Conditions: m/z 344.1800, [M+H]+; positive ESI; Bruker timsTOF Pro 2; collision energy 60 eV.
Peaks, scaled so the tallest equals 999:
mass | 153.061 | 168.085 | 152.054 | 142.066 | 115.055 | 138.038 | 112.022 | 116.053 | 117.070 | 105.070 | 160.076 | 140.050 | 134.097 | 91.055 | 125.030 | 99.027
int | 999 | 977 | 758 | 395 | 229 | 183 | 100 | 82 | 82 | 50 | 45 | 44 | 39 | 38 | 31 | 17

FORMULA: C19H25N3OS
SMILES: CC(NC(=O)N1CCc2ccccc2C1)c1nc(C(C)(C)C)cs1
